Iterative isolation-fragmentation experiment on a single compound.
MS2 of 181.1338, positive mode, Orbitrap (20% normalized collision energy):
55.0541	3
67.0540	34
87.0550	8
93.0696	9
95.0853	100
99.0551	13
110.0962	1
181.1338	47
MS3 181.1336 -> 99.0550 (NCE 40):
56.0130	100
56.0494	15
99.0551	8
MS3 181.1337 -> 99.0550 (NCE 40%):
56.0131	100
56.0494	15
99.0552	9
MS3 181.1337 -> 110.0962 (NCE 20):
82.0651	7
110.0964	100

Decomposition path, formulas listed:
C10H17N2O+ -(C6H10)-> C4H7N2O+
C10H17N2O+ -(C6H10)-> C4H7N2O+
C10H17N2O+ -(C3H5NO)-> C7H12N+
Question: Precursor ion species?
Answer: [M+H]+
Question: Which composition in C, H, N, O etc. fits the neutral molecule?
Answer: C10H16N2O
Question: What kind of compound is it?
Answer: Oxazolines
Question: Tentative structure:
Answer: C1COC(NC(C2CC2)C2CC2)=N1
Question: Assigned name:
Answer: Rilmenidine
